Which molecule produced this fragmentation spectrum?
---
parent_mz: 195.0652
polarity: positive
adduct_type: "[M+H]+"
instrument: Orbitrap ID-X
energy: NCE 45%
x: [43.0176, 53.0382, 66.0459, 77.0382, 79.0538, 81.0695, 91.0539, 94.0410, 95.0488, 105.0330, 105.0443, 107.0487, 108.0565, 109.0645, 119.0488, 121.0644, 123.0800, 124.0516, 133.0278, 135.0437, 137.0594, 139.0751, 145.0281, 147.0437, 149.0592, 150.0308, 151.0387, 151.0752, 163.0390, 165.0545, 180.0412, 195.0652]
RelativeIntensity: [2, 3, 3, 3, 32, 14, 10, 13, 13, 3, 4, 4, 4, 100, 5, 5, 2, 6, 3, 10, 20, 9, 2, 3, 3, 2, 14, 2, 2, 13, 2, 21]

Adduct [M+H]+ -> M = 195.0652 - 1.0073 = 194.0579 Da
Even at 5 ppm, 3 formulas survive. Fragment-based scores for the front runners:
C10H10O4 +0.1 ppm, 98%
C8H12F2OS +1.2 ppm, 70%
C5H11ClN4O2 +4.5 ppm, 21%
m/z 137.0594 unexplained by C8H12F2OS; explained by C10H10O4 as C8H9O2+.
Assigned: C10H10O4; ppm error +0.1; rings + double bonds 6.
Fragment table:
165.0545 C9H9O3+, loss of formaldehyde (CH2O)
151.0387 C8H7O3+, loss of C2H4O
137.0594 C8H9O2+, loss of C2H2O2
135.0437 C8H7O2+, loss of C2H4O2; methylenedioxybenzyl or methoxybenzoyl
109.0645 C7H9O+, loss of C3H2O3
95.0488 C6H7O+, loss of C4H4O3
94.0410 C6H6O+, loss of C4H5O3
91.0539 C7H7+, loss of C3H4O4; benzyl/tropylium
79.0538 C6H7+, loss of C4H4O4
Top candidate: 5,7-Dimethoxyphthalide, C10H10O4, SMILES COc1cc2c(c(OC)c1)C(=O)OC2
Natural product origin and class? Polyketides / Cyclic polyketides
Taxonomic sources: Helichrysum italicum
